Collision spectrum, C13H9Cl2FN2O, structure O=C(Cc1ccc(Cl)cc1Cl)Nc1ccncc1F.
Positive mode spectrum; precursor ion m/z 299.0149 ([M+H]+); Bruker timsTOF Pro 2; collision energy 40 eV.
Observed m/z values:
96.025: 26 (C5H3FN+), 113.052: 999 (C5H6FN2+), 114.049: 60, 158.977: 246
CCS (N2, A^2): 165.7
